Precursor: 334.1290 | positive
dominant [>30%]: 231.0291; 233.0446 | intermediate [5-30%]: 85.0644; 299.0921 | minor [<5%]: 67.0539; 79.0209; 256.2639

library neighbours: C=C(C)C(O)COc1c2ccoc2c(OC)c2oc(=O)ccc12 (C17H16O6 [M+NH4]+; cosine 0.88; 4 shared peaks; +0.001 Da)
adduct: [M+NH4]+
formula: C17H16O6
rdbe: 10
np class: Shikimates and Phenylpropanoids; Coumarins
smiles: COc1c2ccoc2c(OCC2OC2(C)C)c2oc(=O)ccc12
name: Byakangelicol
main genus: Angelica
instrument: Orbitrap ID-X
collision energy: NCE 20%
